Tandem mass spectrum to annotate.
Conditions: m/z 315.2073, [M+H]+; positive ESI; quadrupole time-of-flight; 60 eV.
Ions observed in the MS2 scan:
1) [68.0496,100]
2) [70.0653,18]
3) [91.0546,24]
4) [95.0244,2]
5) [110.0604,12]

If [M+H]+ is correct, the neutral compound is 315.2073 - 1.0073 = 314.2000 Da.
Of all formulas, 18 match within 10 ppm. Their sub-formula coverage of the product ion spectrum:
C12H26N8S -0.3 ppm, 100%
C16H27FN2O3 -1.7 ppm, 100%
C19H26N2O2 +1.9 ppm, 100%
C14H27ClN6 +4.6 ppm, 100%
C14H24F2N6 -9.6 ppm, 100%
Both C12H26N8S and C19H26N2O2 rationalize the MS/MS pattern to the same extent, and the correct formula is C19H26N2O2 (+1.9 ppm, RDBE 8).
Which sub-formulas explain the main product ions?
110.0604 C6H8NO+, loss of C13H19NO
91.0546 C7H7+, loss of C12H20N2O2; benzyl/tropylium
70.0653 C4H8N+, loss of C15H19NO2; pyrrolinium (proline/pyrrolidine immonium)
68.0496 C4H6N+, loss of C15H21NO2
Rough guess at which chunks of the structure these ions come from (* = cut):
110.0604 *Cc1c(C)noc1C
91.0546 *Cc1ccccc1
70.0653 *C1CCN(*)C1
68.0496 *C1CCN(*)C1
Solution: 3,5-dimethyl-4-{[3-(3-phenylpropoxy)pyrrolidin-1-yl]methyl}-1,2-oxazole (C19H26N2O2), SMILES c1(C)onc(C)c1CN1CCC(OCCCc2ccccc2)C1.
